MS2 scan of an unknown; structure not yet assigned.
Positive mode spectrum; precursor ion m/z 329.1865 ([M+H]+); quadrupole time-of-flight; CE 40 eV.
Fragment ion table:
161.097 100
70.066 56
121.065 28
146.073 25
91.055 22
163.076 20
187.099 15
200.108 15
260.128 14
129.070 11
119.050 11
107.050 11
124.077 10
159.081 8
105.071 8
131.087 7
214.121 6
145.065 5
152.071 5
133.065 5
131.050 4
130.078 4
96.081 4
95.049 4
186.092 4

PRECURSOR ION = C19H25N2O3+
FORMULA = C19H24N2O3
RDBE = 9
SMILES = COc1cccc(C2CCCN2C(=O)C2CC(=O)N(C3CC3)C2)c1
NAME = 1-cyclopropyl-4-[2-(3-methoxyphenyl)pyrrolidine-1-carbonyl]pyrrolidin-2-one
